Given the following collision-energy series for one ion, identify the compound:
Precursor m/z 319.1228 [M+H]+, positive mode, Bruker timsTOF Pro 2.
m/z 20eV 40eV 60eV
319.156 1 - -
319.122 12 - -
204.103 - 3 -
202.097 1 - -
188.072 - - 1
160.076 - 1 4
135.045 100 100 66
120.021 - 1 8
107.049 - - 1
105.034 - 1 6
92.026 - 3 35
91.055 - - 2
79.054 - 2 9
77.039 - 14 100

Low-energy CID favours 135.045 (C8H7O2+), whereas high-energy CID favours 77.039 (C6H5+).
- Assigned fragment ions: 135.045 C8H7O2+; 77.039 C6H5+
- Based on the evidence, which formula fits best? C15H18N4O2S
- Can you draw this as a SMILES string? COc1ccccc1C(=O)N1CCN(c2nc(C)ns2)CC1
